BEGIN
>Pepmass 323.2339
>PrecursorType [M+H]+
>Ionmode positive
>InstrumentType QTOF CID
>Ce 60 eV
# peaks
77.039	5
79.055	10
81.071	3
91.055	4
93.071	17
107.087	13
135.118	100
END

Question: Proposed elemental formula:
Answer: C18H30N2O3
Question: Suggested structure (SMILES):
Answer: O=C(N1CCN(CC(O)CO)CC1)C12CC3CC(CC(C3)C1)C2
Question: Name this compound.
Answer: (2S)-3-[4-(adamantane-1-carbonyl)piperazin-1-yl]propane-1,2-diol
